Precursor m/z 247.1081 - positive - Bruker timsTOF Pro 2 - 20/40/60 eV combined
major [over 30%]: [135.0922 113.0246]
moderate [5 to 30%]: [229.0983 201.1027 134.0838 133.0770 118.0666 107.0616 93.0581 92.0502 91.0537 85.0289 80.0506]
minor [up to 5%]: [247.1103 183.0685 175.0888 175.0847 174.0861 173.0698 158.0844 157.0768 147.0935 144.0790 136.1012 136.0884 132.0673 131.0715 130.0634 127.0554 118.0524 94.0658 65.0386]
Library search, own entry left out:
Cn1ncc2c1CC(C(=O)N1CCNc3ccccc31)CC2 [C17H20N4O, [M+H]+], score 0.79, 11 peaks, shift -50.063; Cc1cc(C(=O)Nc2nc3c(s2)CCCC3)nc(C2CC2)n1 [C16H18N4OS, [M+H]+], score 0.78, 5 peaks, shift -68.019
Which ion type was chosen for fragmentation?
[M+H]+
Possible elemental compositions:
C13H14N2O3 (+1.5 ppm), C8H14F4N2O2 (+6.8 ppm), C7H16F2N2O5 (-7.7 ppm); 16 CHNOPSFCl formulas within 10 ppm
Molecular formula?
C13H14N2O3
Hydrogen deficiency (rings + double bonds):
8
Structural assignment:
O=C(O)C1CC1C(=O)N1CCNc2ccccc21
Putative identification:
rac-(1R,2R)-2-(1,2,3,4-tetrahydroquinoxaline-1-carbonyl)cyclopropane-1-carboxylic acid
